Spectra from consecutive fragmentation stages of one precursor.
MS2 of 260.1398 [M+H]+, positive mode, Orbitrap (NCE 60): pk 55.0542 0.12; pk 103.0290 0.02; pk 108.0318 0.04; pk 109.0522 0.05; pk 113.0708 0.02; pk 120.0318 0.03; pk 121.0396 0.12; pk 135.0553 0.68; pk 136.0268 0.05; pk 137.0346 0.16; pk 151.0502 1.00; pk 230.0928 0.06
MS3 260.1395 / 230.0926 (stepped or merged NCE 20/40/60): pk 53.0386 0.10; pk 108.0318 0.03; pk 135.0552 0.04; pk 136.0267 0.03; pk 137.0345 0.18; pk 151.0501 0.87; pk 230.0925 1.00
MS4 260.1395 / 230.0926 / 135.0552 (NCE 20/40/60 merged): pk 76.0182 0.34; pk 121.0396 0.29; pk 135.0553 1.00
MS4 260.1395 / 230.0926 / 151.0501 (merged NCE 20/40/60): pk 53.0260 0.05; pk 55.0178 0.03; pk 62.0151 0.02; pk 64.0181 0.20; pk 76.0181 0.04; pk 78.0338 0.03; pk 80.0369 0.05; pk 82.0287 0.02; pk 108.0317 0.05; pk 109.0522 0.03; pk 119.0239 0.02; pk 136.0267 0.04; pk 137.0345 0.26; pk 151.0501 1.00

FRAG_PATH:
C14H18N3O2+, minus C2H6 gives C12H12N3O2+, minus C5H5NO gives C7H7N2O+
Q: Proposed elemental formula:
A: C14H17N3O2
Q: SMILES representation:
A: COc1cc(-c2noc(C(C)(C)C3CC3)n2)ccn1
Q: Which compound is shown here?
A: 4-[5-(2-cyclopropylpropan-2-yl)-1,2,4-oxadiazol-3-yl]-2-methoxypyridine
